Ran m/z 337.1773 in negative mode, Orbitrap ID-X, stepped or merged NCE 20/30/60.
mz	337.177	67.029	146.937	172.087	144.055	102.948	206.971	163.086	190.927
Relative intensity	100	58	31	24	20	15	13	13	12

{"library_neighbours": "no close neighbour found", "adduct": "[M-H]-", "candidate_formulas": "C17H32ClFOS (-0.2 ppm), C15H28F2N2O2S (+1.8 ppm), C18H22N6O (-2.8 ppm); 19 CHNOPSFCl formulas within 5 ppm", "formula": "C18H22N6O", "fragments": "144.055 C8H6N3-, 67.029 C3H3N2-", "smiles": "Cc1nn(C)c(C)c1CCC(=O)NCc1ccc(-n2ccnc2)nc1"}
